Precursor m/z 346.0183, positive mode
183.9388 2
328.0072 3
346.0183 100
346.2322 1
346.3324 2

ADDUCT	[M+H]+
FORMULA	C15H12BrN3O2
SMILES	O=C1CCc2cc(NC(=O)c3cncc(Br)c3)ccc2N1
NAME	5-BROMO-N-(2-OXO-1,2,3,4-TETRAHYDROQUINOLIN-6-YL)PYRIDINE-3-CARBOXAMIDE
INSTRUMENT	Orbitrap ID-X
COLLISION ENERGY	NCE 20
